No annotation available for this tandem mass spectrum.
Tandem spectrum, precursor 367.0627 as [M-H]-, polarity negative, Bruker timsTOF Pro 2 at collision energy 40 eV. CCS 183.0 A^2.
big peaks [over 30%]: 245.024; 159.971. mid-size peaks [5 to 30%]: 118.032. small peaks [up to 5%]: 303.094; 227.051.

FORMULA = C17H18Cl2N2O3
SMILES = CCN(CC(=O)Nc1c(Cl)cccc1Cl)C(=O)CCc1ccco1
